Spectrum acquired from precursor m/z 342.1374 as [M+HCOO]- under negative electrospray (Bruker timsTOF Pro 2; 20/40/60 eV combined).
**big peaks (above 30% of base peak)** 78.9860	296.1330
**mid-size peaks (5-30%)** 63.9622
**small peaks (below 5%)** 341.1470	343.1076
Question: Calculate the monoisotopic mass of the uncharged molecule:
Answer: 297.1399
Question: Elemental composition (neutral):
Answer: C15H23NO3S
Question: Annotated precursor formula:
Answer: C16H24NO5S-
Question: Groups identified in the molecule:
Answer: amide, sulfone, benzene ring
Question: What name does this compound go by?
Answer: 3-methanesulfonyl-N-[1-(4-methylphenyl)butan-2-yl]propanamide
Question: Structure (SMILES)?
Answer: c1cc(C)ccc1CC(CC)NC(=O)CCS(C)(=O)=O
